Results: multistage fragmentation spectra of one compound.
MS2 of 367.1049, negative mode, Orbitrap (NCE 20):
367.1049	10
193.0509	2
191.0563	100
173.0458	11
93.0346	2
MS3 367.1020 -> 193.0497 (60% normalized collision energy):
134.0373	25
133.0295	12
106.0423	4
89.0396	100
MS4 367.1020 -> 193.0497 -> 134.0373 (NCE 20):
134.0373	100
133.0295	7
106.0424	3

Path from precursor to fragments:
C17H19O9- -(C7H10O5)-> C10H9O4- -(C2H3O2)-> C8H6O2-
{"adduct": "[M-H]-", "formula": "C17H20O9", "class": "Organooxygen compounds / Alcohols and polyols", "smiles": "C(=O)(O)C1(O)CC(O)C(O)C(OC(=O)C=Cc2ccc(O)c(OC)c2)C1", "name": "3-Feruloylquinic acid", "reported_from": "Coffea canephora, Artemisia annua, Prunus cerasus, among others"}
